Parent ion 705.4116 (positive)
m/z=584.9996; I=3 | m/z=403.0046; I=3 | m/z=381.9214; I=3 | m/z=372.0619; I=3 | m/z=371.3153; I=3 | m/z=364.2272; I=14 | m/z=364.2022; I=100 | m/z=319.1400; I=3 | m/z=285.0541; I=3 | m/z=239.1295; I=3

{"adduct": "[2M+Na]+", "formula": "C20H27N3O2", "rdbe": "9", "instrument": "Bruker timsTOF Pro 2", "collision_energy": "20 eV", "ccs": "285.5"}
